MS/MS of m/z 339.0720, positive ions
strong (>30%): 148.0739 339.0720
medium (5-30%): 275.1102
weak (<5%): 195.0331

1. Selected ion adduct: [M+H]+
2. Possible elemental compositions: C9H20Cl2N2O7 (-0.1 ppm), C8H20ClN2O8P (+0.4 ppm), C14H12F2N4O2S (-0.5 ppm); 54 CHNOPSFCl formulas within 5 ppm
3. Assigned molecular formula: C14H12F2N4O2S
4. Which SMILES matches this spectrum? Cc1cc2ncc(NS(=O)(=O)Cc3cc(F)ccc3F)cn2n1
5. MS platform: Orbitrap ID-X
6. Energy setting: 20% (normalized)
